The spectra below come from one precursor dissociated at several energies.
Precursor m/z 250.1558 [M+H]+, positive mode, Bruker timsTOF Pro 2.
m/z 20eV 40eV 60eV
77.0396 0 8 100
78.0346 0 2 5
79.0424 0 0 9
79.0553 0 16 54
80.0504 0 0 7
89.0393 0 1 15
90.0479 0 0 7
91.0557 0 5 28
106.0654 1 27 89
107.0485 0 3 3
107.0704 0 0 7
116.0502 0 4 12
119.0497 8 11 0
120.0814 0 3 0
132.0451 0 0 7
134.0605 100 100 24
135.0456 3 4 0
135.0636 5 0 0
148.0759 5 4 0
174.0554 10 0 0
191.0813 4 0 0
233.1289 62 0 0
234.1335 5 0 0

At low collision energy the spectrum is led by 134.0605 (C8H8NO+); at high energy, 77.0396 (C6H5+) takes over.
MolecularFormula: C13H19N3O2. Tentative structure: CC(C)NC(=O)N(C)Cc1cccc(C(N)=O)c1.
